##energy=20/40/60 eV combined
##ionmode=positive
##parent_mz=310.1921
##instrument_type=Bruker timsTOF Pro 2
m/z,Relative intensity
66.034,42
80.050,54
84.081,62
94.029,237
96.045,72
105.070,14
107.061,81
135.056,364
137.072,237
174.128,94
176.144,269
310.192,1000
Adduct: [M+H]+
Formula: C19H23N3O
Diagnostic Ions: 84.081 = tetrahydropyridinium (piperidine type)
Smiles: Cc1ccc(C2CCN(C(=O)c3cnc(C)nc3C)CC2)cc1
Name: 2,4-dimethyl-5-[4-(4-methylphenyl)piperidine-1-carbonyl]pyrimidine
